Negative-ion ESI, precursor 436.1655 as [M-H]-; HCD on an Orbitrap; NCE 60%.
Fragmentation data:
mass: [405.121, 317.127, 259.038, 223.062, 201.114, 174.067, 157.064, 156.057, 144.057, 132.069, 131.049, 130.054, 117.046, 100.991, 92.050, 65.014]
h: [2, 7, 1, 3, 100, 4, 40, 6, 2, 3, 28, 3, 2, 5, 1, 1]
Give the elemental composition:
C22H24ClN7O
Output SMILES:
CNC(=O)c1ccccc1Nc1nc(Nc2ccc(N3CCNCC3)cc2)ncc1Cl
